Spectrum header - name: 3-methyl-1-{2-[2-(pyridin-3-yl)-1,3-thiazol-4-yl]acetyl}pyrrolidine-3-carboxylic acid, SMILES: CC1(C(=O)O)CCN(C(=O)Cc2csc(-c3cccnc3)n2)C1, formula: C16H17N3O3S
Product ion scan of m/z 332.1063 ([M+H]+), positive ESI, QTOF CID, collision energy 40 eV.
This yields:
mz | abundance
:-: | :-:
70.996 | 3
84.082 | 27
105.046 | 2
112.077 | 21
130.087 | 15
175.033 | 100
203.028 | 20
221.039 | 5
Ion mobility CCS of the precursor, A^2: 179.2
